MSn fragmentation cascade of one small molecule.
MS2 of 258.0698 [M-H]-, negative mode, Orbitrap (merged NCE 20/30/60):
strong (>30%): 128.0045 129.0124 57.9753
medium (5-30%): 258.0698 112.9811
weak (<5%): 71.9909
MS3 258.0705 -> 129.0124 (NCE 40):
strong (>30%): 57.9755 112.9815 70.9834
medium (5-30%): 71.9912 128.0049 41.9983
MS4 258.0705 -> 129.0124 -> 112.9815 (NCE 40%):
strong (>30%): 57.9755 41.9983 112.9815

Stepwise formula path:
C13H12N3OS- -(C9H7N)-> C4H5N2OS- -(CH4)-> C3HN2OS-
{"formula": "C13H13N3OS", "smiles": "N1(C)C(=O)C(Cc2c[nH]c3ccccc23)NC1=S", "name": "Necrostatin-1"}
